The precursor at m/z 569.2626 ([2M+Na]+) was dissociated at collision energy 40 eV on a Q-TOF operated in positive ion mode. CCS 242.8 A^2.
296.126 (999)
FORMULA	C16H19NO3
